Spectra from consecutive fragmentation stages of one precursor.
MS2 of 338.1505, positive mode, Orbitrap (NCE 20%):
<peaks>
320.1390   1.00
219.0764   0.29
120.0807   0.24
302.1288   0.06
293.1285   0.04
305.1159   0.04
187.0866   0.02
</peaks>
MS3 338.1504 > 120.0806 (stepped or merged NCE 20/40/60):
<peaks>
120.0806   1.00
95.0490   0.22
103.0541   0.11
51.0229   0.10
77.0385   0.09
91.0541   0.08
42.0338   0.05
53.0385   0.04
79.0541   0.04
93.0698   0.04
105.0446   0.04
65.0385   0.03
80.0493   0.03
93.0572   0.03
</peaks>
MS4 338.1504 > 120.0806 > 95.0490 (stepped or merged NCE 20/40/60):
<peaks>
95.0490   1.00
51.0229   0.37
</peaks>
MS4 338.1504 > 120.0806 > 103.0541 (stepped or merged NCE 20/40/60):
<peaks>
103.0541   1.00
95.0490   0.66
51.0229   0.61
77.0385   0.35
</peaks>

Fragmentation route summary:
C19H20N3O3+ -(C11H10N2O3)-> C8H10N+ -(H3N)-> C8H7+
1. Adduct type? [M+H]+
2. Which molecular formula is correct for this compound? C19H19N3O3
3. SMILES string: COc1cccc(-c2cc(C(=O)Nc3cc(CO)ccc3C)[nH]n2)c1
